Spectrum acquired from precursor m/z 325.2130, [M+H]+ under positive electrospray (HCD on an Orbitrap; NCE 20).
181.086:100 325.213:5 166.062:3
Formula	C17H28N2O4
Fragments	181.086 C10H13O3+
Groups	methoxy; secondary amine; tertiary amine; benzene ring; morpholine
Smiles	COc1ccc(CNCCCN2CCOCC2)c(OC)c1OC
